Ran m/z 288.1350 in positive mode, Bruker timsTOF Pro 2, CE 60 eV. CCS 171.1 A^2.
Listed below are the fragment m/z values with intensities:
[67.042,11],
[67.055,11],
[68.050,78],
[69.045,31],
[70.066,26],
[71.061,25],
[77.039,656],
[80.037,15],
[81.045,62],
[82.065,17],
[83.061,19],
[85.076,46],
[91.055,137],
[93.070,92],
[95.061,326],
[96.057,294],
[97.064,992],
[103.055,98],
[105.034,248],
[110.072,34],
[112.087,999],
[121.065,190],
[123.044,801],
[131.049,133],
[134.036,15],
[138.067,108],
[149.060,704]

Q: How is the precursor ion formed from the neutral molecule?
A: [M+H]+
Q: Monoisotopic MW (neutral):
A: 287.1270
Q: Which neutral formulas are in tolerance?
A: C15H17N3O3 (+2.5 ppm), C13H14FN7 (-6.1 ppm), C15H17F4N (-6.9 ppm), C10H17F4N3O2 (+7.1 ppm); 27 CHNOPSFCl formulas within 10 ppm
Q: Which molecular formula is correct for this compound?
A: C15H17N3O3
Q: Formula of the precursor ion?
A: C15H18N3O3+
Q: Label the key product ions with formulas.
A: 149.060 C9H9O2+, 123.044 C7H7O2+, 112.087 C5H10N3+, 95.061 C5H7N2+, 77.039 C6H5+
Q: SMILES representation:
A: c1(NC(=O)Cc2ccc3c(c2)OCCO3)cc(C)nn1C
Q: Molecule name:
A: 2-(2,3-dihydro-1,4-benzodioxin-6-yl)-N-(1,3-dimethyl-1H-pyrazol-5-yl)acetamide
